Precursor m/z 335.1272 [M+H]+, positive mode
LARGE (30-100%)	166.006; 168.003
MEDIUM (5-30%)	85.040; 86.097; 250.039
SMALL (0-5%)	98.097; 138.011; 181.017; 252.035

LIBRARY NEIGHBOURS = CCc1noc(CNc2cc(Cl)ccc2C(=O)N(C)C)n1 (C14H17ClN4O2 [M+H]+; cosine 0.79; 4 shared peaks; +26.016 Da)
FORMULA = C16H19ClN4O2
FRAGMENTS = 250.039 C11H9ClN3O2+, 166.006 C8H5ClNO+, 138.011 C7H5ClN+, 86.097 C5H12N+, 85.040 C3H5N2O+
NEUTRAL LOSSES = C5H11N (piperidine) to 250.039
GROUPS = amide; aniline nitrogen; benzene ring; piperidine; aryl chloride
SMILES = Clc1ccc(C(=O)N2CCCCC2)c(NCc2nc(C)no2)c1
INSTRUMENT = Bruker timsTOF Pro 2
COLLISION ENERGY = 40 eV
CCS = 176.1
